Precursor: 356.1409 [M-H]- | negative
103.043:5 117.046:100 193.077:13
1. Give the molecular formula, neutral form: C22H19N3O2
2. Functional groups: amide, methoxy, benzene ring, imidazole
3. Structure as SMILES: COCc1ccc(NC(=O)c2ccc(-n3cnc4ccccc43)cc2)cc1
4. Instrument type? Bruker timsTOF Pro 2
5. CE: 60 eV
6. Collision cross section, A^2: 199.4
